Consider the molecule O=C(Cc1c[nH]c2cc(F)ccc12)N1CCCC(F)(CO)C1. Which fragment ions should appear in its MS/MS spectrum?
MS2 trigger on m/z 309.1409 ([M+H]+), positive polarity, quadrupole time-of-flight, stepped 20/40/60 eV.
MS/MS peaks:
[96.0817,17] "C6H10N+"
[101.0391,6] "C8H5+"
[114.0920,16] "C6H12NO+"
[128.0505,6] "C6H7FNO+"
[134.0984,33] "C6H13FNO+"
[148.0567,100]
[289.1353,5] "C16H18FN2O2+"
[309.1418,60] "C16H19F2N2O2+"
Collision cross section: 170.5
